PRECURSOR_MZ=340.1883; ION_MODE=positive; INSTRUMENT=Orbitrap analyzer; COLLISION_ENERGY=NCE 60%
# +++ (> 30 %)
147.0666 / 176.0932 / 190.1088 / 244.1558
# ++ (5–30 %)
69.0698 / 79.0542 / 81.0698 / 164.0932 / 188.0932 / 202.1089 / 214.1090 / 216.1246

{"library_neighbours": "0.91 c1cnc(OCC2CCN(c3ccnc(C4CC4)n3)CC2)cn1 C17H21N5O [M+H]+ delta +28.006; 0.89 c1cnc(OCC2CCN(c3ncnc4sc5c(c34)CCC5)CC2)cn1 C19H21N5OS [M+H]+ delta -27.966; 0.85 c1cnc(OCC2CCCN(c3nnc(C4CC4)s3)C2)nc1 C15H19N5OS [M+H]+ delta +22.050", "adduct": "[M+H]+", "candidate_formulas": "C17H21N7O (+0.8 ppm), C9H22F5N7O (+1.3 ppm), C16H31ClFNOS (+3.3 ppm); 18 CHNOPSFCl formulas within 5 ppm", "formula": "C17H21N7O", "fragments": "244.1558 C13H18N5+; 216.1246 C11H14N5+; 190.1088 C9H12N5+; 176.0932 C8H10N5+; 147.0666 C7H7N4+", "smiles": "c12nc(C)nc(N3CCC(Cn4cnccc4=O)CC3)c1cnn2C"}
